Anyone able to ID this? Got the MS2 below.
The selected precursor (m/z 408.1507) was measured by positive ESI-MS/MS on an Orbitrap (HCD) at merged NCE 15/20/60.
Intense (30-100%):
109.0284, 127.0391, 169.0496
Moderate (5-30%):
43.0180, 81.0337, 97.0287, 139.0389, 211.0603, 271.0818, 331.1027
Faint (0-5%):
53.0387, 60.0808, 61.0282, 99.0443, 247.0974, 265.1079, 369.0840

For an [M+NH4]+ ion, the uncharged species has mass 408.1507 - 18.0338 = 390.1169 Da.
Against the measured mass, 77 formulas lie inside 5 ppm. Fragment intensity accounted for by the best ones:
C12H19ClN8O5 +0.5 ppm, 100%
C11H19N8O6P +0.9 ppm, 100%
C16H22O11 +1.7 ppm, 98%
Coverage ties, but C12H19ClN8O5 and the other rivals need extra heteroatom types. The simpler C16H22O11 is right (+1.7 ppm; RDBE 6).
Product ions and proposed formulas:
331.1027 C14H19O9+, loss of C2H7NO2
271.0818 C12H15O7+, loss of C4H11NO4
211.0603 C10H11O5+, loss of C6H15NO6
169.0496 C8H9O4+, loss of C8H17NO7
127.0391 C6H7O3+, loss of C10H19NO8
109.0284 C6H5O2+, loss of C10H21NO9
97.0287 C5H5O2+, loss of C11H21NO9
81.0337 C5H5O+, loss of C11H21NO10
43.0180 C2H3O+, loss of C14H23NO10
Output: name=beta-D-Glucose pentaacetate; formula=C16H22O11; smiles=CC(=O)OCC1OC(OC(C)=O)C(OC(C)=O)C(OC(C)=O)C1OC(C)=O
Classification: Carboxylic acids and derivatives
